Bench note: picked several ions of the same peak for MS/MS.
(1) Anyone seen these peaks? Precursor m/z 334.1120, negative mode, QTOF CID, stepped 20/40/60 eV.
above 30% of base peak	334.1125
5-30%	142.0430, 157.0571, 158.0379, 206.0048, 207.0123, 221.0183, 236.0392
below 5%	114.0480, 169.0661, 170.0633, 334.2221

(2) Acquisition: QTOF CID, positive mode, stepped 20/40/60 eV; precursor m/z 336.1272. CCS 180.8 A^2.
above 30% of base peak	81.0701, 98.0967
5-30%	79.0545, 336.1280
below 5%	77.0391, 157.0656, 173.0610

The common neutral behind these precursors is 335.1193 from 334.1120 as [M-H]-, 335.1199 from 336.1272 as [M+H]+.
FORMULA: C17H21NO4S
FRAGMENTS: from the [M+H]+ precursor, 98.0967 C6H12N+; 81.0701 C6H9+; 79.0545 C6H7+
SMILES: COc1ccc(S(=O)(=O)NC2CCCCC2O)c2ccccc12
